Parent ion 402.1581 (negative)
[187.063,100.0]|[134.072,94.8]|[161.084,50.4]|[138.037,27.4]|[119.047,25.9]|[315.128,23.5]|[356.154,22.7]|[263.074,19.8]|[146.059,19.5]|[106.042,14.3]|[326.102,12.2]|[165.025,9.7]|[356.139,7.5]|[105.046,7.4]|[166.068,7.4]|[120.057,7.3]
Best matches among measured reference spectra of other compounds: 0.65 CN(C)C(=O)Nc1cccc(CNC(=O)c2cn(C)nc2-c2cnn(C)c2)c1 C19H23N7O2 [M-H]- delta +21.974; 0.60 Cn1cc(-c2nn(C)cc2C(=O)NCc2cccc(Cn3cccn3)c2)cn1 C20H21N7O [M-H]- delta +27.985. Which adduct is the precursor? [M+HCOO]-. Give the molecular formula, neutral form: C18H20FN5O2. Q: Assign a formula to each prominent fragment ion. 356.154 C18H19FN5O2-; 187.063 C9H7N4O-; 166.068 C9H9FNO-; 161.084 C8H9N4-; 138.037 C7H5FNO-; 120.057 C6H6N3-. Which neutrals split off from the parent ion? CH2O2 (formic acid from the adduct) to 356.154. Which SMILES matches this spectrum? CCOc1ccc(CNC(=O)c2cn(C)nc2-c2cnn(C)c2)cc1F. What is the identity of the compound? N-[(4-ethoxy-3-fluorophenyl)methyl]-1,1'-dimethyl-1H,1'H-[3,4'-bipyrazole]-4-carboxamide. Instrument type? Bruker timsTOF Pro 2. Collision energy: 40 eV. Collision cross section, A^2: 273.3.
